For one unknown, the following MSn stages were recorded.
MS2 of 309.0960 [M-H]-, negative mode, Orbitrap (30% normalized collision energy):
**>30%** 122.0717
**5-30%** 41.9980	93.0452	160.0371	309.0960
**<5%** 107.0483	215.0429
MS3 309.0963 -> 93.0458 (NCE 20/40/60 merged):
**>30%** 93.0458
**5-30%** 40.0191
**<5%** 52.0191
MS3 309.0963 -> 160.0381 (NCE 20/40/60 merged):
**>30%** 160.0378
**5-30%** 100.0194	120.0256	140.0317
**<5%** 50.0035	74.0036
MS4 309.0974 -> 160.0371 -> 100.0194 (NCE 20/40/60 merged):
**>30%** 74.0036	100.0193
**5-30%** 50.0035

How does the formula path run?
C14H12F3N4O- -(C9H7F3N2O)-> C5H5N2-
C14H12F3N4O- -(C7H7N3O)-> C7H5F3N- -(F3H3)-> C7H2N-
Formula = C14H13F3N4O
Smiles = O=C(Nc1ccccc1C(F)(F)F)N1CCc2nc[nH]c2C1
Name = N-[2-(TRIFLUOROMETHYL)PHENYL]-1H,4H,5H,6H,7H-IMIDAZO[4,5-C]PYRIDINE-5-CARBOXAMIDE
